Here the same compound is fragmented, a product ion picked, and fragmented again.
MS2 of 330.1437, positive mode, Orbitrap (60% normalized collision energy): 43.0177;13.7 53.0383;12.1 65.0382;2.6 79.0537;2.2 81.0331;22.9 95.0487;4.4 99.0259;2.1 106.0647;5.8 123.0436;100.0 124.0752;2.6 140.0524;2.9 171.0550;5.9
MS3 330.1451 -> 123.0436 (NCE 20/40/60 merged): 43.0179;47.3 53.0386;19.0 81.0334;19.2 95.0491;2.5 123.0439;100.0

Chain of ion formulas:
C17H20N3O4+ -(C10H13N3O2)-> C7H7O2+
Adduct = [M+H]+
Formula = C17H19N3O4
Name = 2-[4-(2,5-dimethylfuran-3-carbonyl)piperazine-1-carbonyl]pyridin-3-ol
Smiles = Cc1cc(C(=O)N2CCN(C(=O)c3ncccc3O)CC2)c(C)o1
